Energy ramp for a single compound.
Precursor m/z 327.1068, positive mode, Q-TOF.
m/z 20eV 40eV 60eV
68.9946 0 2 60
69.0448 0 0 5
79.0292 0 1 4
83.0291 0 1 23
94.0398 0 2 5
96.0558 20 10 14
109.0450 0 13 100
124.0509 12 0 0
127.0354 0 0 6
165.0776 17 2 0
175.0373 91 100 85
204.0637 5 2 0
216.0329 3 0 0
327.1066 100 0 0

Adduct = [M+H]+
Fragments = 175.0373 C8H6F3O+; 165.0776 C7H9N4O+; 124.0509 C5H6N3O+; 96.0558 C4H6N3+; 68.9946 CF3+
Formula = C14H13F3N4O2
Smiles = CN(Cc1ccc(OC(F)(F)F)cc1)C(=O)c1nccnc1N
